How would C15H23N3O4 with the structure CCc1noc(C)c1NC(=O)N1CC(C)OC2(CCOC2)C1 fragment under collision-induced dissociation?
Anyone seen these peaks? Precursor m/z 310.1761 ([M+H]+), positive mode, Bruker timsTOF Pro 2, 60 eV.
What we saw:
strong (>30%): 71.050 [C4H7O+] 83.050 [C5H7O+] 84.046 [C4H6NO+] 70.066 [C4H8N+] 110.060 [C6H8NO+]
medium (5-30%): 94.066 [C6H8N+] 82.066 [C5H8N+] 92.049 [C6H6N+] 67.044 [C4H5N+] 93.058 [C6H7N+] 111.057 [C5H7N2O+] 101.061 [C5H9O2+]
